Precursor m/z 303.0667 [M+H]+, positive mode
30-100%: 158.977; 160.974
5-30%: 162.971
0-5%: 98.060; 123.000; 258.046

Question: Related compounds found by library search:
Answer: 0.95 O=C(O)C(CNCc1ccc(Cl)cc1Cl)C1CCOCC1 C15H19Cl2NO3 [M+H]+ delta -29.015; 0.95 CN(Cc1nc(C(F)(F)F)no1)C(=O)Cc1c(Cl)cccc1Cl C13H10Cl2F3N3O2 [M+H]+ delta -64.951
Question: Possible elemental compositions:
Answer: C13H16Cl2N2O2 (+1.8 ppm), C6H10ClF3N8O (-7.9 ppm), C14H19ClOS2 (+9.4 ppm); 66 CHNOPSFCl formulas within 10 ppm
Question: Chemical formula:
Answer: C13H16Cl2N2O2
Question: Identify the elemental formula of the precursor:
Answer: C13H17Cl2N2O2+
Question: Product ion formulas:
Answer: 158.977 C7H5Cl2+
Question: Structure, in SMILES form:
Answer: NC(=O)C1(O)CCCN(Cc2ccc(Cl)cc2Cl)C1
Question: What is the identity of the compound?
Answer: 1-[(2,4-dichlorophenyl)methyl]-3-hydroxypiperidine-3-carboxamide
Question: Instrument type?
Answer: Bruker timsTOF Pro 2
Question: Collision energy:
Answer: 40 eV
Question: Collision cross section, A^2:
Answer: 164.7
